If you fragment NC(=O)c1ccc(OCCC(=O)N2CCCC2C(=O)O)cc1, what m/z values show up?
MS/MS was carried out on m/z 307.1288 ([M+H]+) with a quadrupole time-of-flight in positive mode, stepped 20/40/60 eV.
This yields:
Big peaks	170.082	290.103
Mid-size peaks	70.066	107.050	114.055	116.071	149.060
Small peaks	79.055	103.018	261.124
CCS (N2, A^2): 158.8
